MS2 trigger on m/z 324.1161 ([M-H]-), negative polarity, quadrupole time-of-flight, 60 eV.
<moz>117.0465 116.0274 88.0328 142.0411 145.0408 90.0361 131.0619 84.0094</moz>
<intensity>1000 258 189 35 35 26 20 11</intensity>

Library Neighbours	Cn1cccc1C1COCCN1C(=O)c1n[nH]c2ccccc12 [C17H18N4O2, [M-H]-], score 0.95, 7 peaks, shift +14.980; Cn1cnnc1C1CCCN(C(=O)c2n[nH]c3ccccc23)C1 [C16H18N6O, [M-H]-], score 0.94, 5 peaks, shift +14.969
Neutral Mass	325.1227
Formula	C18H16FN3O2
Fragments	145.0408 C8H5N2O-, 142.0411 C8H4N3-
Name	5-(4-fluorophenyl)-1-(1H-indazole-3-carbonyl)pyrrolidin-3-ol
Smiles	C(=O)(c1n[nH]c2ccccc12)N1CC(O)CC1c1ccc(F)cc1
